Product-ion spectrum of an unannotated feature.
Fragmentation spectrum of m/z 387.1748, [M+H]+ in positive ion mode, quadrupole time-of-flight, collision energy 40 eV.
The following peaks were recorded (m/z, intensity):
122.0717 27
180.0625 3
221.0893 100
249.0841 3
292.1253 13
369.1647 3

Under [M+H]+, neutral M equals 387.1748 - 1.0073 = 386.1675 Da.
There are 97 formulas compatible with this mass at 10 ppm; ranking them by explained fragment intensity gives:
C19H20F2N6O +2.2 ppm, 100%
C13H22N8O6 +3.3 ppm, 100%
C17H26N2O8 -3.6 ppm, 100%
Fragment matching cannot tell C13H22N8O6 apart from C19H20F2N6O; the correct formula is C19H20F2N6O (+2.2 ppm, RDBE 12).
Subformula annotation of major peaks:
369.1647 C19H19F2N6+, loss of water (H2O)
292.1253 C15H16F2N3O+, loss of C4H5N3
249.0841 C13H11F2N2O+, loss of C6H10N4
221.0893 C12H11F2N2+, loss of C7H10N4O
122.0717 C6H8N3+, loss of C13H13F2N3O
Substructure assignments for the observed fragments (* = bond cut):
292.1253 *CCNC(=O)Cc1c(C)nn(-c2ccc(F)cc2F)c1C
249.0841 *C(=O)Cc1c(C)nn(-c2ccc(F)cc2F)c1C
221.0893 *Cc1c(C)nn(-c2ccc(F)cc2F)c1C
122.0717 *CCNc1ncccn1
What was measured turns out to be Cc1nn(-c2ccc(F)cc2F)c(C)c1CC(=O)NCCNc1ncccn1, i.e. C19H20F2N6O.
